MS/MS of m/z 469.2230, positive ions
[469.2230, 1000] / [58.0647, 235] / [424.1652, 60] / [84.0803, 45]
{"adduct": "[M+H]+", "formula": "C28H28N4O3", "neutral_losses": "C2H7N (dimethylamine or ethylamine) to 424.1652", "rdbe": "17", "class": "Macrolactams", "groups": "imide; tertiary amine; benzene ring; indole", "smiles": "CN(C)CC1CCn2cc(c3ccccc32)C2=C(C(=O)NC2=O)c2cn(c3ccccc23)CCO1", "name": "Ruboxistaurin", "instrument": "Orbitrap ID-X", "collision_energy": "NCE 20"}
